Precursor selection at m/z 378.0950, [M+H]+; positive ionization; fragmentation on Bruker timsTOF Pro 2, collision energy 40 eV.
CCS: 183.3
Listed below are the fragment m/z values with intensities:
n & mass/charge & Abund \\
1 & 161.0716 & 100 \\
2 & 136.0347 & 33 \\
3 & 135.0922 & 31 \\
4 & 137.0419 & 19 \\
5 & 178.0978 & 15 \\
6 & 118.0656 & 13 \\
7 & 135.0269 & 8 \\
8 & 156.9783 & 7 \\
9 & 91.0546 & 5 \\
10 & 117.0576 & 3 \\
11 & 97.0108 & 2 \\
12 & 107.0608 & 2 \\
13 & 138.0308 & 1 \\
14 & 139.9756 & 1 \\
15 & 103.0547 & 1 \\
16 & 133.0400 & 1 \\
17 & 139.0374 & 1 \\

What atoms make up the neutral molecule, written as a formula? C17H19N3O3S2. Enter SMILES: S1(=O)(=O)c2sccc2C(NC(=O)Nc2cccc(C3CC3)n2)CC1C.
